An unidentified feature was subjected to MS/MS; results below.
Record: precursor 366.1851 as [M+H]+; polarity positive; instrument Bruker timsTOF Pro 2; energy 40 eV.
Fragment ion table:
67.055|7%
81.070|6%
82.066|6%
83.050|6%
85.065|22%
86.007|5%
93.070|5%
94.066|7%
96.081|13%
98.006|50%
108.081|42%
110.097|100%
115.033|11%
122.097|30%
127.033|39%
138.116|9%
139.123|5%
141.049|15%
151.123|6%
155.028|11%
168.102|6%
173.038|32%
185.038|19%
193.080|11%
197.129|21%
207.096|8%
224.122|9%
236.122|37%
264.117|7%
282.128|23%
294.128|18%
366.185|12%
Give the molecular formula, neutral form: C18H27N3O3S
Elucidated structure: O=C(COC1CCOCC1)N(Cc1nccs1)C1CC12CCNCC2
